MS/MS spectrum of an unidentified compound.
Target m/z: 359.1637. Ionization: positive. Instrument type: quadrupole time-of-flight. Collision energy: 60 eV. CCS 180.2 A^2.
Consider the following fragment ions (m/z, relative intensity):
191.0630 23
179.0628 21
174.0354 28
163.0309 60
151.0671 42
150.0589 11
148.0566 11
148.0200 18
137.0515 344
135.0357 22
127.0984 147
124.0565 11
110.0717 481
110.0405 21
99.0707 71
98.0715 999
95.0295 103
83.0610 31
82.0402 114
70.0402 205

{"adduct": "[M+H]+", "fragments": "163.0309 C8H4FN2O+; 137.0515 C7H6FN2+; 127.0984 C5H11N4+; 110.0717 C5H8N3+; 98.0715 C4H8N3+; 95.0295 C6H4F+; 82.0402 C3H4N3+; 70.0402 C2H4N3+", "formula": "C17H19FN6O2", "rdbe": "11", "groups": "amide, benzene ring, aryl fluoride", "smiles": "CCn1cnnc1CNC(=O)CCCc1nc(-c2ccc(F)cc2)no1"}
